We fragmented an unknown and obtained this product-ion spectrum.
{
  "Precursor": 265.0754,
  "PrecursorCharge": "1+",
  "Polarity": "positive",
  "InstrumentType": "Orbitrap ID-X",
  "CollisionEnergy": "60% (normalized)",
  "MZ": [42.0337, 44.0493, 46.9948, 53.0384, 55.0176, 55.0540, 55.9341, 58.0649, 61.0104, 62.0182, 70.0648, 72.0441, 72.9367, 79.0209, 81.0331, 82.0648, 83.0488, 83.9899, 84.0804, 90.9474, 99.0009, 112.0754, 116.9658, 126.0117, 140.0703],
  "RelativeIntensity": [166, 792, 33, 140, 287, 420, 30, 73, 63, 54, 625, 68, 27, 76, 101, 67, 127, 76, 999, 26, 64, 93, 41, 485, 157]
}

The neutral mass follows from [M+H]+ as 265.0754 - 1.0073 = 264.0681 Da.
Candidates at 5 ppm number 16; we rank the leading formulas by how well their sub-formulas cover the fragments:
C11H12N4O2S +0.1 ppm, 98%
C8H13FN4O3S -4.2 ppm, 98%
C10H14ClFN2O3 +1.6 ppm, 92%
C9H14FN2O4P +2.3 ppm, 92%
Equal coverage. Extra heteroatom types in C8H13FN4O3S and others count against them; C11H12N4O2S stands (+0.1 ppm, RDBE 8).
Subformula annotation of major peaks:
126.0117 C4H4N3S+, loss of C7H9NO2
84.0804 C5H10N+, loss of C6H3N3O2S; tetrahydropyridinium (piperidine type)
83.0488 C5H7O+, loss of C6H6N4OS
70.0648 C4H8N+, loss of C7H5N3O2S
55.0540 C4H7+, loss of C7H6N4O2S
55.0176 C3H3O+, loss of C8H10N4OS
53.0384 C4H5+, loss of C7H8N4O2S
44.0493 C2H6N+, loss of C9H7N3O2S
42.0337 C2H4N+, loss of C9H9N3O2S
Candidate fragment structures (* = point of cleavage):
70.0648 *CCCN(*)C
Correct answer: CN1CCCC(c2nc(-c3ccsn3)no2)C1=O with formula C11H12N4O2S
